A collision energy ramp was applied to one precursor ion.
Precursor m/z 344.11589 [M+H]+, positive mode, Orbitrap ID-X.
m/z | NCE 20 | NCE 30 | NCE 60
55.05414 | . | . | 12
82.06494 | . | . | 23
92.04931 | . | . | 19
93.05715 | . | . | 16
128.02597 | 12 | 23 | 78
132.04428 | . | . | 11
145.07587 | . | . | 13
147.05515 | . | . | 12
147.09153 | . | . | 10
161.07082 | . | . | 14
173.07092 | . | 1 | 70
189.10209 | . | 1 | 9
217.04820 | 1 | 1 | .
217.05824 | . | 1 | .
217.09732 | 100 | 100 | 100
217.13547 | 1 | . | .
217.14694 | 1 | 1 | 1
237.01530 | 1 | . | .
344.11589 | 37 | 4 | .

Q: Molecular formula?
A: C18H18ClN3O2
Q: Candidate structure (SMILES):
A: O=C(Nc1cccc(N2CCCCC2=O)c1)Nc1ccccc1Cl
